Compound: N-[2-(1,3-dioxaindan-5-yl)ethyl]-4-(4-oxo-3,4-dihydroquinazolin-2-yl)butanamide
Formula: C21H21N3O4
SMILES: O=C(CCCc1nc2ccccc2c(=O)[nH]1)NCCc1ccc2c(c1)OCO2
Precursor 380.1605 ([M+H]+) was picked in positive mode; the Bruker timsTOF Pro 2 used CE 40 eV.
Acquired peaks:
productMz <- c(91.054, 119.049, 149.060, 161.071, 173.072, 187.087, 215.082)
abundance <- c(2, 5, 25, 5, 9, 100, 77)
